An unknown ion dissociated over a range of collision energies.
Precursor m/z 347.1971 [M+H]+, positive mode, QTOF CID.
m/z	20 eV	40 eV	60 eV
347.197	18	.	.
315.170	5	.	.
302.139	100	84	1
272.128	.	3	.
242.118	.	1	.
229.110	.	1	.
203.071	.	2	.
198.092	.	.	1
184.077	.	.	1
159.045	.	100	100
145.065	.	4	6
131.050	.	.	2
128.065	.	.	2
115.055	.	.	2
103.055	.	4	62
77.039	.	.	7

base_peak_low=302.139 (C17H20NO4+); base_peak_high=159.045 (C10H7O2+)
{"fragments": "302.139 C17H20NO4+; 159.045 C10H7O2+; 103.055 C8H7+", "formula": "C19H26N2O4", "smiles": "COCC1(CN(C)C)COCCN1C(=O)c1cc2c(C)cccc2o1"}
